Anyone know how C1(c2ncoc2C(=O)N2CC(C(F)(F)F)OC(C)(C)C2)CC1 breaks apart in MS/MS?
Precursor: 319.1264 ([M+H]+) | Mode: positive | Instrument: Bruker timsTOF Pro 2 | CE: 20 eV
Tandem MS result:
108.045[9][C6H6NO+] 136.040[52][C7H6NO2+] 164.107[13] 182.079[3][C7H11F3NO+] 248.052[3][C10H9F3NO3+] 291.132[8][C13H18F3N2O2+] 292.116[8] 319.127[100][C14H18F3N2O3+]
Ion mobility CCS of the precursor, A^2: 166.1
